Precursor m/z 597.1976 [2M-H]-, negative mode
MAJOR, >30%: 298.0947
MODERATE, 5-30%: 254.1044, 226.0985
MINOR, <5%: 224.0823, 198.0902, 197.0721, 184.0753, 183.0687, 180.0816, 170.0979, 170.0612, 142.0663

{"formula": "C14H13N5O3", "precursor_ion": "C28H25N10O6-", "smiles": "O=C(O)CCC12CCC(=O)N1c1ccccc1-c1nnnn12", "instrument": "Bruker timsTOF Pro 2", "collision_energy": "stepped 20/40/60 eV", "ccs": "232.8"}
